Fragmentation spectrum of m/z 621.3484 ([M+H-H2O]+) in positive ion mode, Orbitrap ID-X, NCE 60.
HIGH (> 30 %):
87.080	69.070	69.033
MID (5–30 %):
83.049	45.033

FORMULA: C30H54O14
SMILES: CCC(C)C(O)C(=O)OC(C(=O)OC(C(=O)OC(C(=O)OCC(O)C(O)C(O)C(O)CO)C(C)CC)C(C)CC)C(C)CC
